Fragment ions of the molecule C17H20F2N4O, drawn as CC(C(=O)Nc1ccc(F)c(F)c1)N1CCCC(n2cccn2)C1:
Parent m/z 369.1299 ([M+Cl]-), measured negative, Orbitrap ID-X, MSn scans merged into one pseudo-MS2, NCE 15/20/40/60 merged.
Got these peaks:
67.030: 92%; 128.031: 20%; 182.042: 12%; 265.116: 12%; 333.153: 100%; 369.130: 14%
